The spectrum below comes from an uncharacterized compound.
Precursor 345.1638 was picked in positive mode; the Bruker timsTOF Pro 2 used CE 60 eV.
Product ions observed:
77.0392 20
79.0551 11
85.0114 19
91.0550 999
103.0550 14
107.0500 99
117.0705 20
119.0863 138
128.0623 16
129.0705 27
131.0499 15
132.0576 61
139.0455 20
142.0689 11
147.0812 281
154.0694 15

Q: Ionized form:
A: [M+H]+
Q: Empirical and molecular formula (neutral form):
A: C19H24N2O2S
Q: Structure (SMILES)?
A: C(Cc1csc(C(C)C)n1)NC(=O)C1(C)CCOc2ccccc21
